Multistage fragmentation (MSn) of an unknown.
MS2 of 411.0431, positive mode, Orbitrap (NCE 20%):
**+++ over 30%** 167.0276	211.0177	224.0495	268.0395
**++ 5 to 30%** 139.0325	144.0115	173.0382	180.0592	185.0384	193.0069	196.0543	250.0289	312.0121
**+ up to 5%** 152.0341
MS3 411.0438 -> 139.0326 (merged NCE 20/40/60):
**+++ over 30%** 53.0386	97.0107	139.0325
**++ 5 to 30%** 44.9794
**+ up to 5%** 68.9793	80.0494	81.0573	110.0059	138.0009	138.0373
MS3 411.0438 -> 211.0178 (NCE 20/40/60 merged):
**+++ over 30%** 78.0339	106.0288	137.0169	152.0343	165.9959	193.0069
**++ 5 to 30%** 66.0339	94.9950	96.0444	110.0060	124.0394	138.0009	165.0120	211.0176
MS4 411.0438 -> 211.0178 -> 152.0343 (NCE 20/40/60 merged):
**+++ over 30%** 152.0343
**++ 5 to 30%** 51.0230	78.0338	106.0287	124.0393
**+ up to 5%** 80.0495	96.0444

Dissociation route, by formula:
C15H15N4O6S2+ -(C9H8N2O6S)-> C6H7N2S+
C15H15N4O6S2+ -(C7H8N2O3S)-> C8H7N2O3S+ -(CHNS)-> C7H6NO3+
What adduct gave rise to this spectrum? [M+H]+. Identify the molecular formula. C15H14N4O6S2. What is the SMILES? Nc1nc(C(=CCC(=O)O)C(=O)NC2C(=O)N3C(C(=O)O)=CCSC23)cs1. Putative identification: ceftibuten.
